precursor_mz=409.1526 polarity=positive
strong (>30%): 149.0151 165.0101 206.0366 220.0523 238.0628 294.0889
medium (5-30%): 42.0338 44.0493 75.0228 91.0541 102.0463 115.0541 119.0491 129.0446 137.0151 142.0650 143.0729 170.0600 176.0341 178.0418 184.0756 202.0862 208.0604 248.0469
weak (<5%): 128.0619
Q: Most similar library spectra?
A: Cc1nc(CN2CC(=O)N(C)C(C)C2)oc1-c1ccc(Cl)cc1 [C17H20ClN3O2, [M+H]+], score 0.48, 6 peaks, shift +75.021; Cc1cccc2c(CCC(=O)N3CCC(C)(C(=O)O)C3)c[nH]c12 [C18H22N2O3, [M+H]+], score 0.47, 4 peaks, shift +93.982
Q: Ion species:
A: [M+H]+
Q: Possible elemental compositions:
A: C20H25ClN2O5 (+0.3 ppm), C26H23ClF2 (-0.8 ppm), C14H25F4N2O5P (+3.9 ppm); 83 CHNOPSFCl formulas within 5 ppm
Q: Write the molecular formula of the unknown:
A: C20H25ClN2O5
Q: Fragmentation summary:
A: 294.0889 C15H17ClNO3+, 238.0628 C12H13ClNO2+, 220.0523 C12H11ClNO+, 206.0366 C11H9ClNO+, 142.0650 C10H8N+
Q: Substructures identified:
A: ester; methoxy; primary amine; benzene ring; aryl chloride
Q: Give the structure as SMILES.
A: CCOC(=O)C1=C(COCCN)NC(C)=C(C(=O)OC)C1c1ccccc1Cl
Q: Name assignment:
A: Levamlodipine
Q: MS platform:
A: Orbitrap ID-X, MSn scans merged into one pseudo-MS2
Q: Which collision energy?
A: NCE 15/20/40/60 merged
